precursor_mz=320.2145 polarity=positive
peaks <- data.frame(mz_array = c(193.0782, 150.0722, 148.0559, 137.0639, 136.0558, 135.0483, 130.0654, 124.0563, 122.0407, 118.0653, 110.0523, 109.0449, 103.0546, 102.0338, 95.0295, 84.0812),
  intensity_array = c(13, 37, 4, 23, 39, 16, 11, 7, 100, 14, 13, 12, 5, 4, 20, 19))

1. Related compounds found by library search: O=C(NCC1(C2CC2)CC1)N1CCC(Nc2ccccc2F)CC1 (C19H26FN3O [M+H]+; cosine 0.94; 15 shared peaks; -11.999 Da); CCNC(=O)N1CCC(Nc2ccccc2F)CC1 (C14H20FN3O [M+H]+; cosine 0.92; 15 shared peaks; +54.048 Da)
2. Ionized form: [M+H]+
3. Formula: C18H26FN3O
4. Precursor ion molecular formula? C18H27FN3O+
5. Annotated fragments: 150.0722 C9H9FN+; 137.0639 C8H8FN+; 136.0558 C8H7FN+; 135.0483 C8H6FN+; 122.0407 C7H5FN+; 118.0653 C8H8N+; 95.0295 C6H4F+; 84.0812 C5H10N+
6. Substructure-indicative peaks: 109.0449 = fluorobenzyl; 84.0812 = tetrahydropyridinium (piperidine type)
7. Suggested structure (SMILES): CCC1(CNC(=O)N2CCC(Nc3ccccc3F)CC2)CC1
8. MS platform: Bruker timsTOF Pro 2
9. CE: 60 eV
